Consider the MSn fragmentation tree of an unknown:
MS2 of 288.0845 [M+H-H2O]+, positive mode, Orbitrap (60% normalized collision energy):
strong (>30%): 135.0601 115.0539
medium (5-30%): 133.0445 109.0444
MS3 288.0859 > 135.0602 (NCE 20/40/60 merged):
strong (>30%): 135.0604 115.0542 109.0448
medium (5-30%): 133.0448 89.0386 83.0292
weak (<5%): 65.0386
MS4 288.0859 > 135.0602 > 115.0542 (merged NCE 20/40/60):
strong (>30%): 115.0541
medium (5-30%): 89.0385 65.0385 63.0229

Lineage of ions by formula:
C16H15FNOS+ -(C7H7NOS)-> C9H8F+ -(FH)-> C9H7+
What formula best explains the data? C16H16FNO2S
Any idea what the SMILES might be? O=C(NCC(O)c1cccs1)C1(c2ccc(F)cc2)CC1
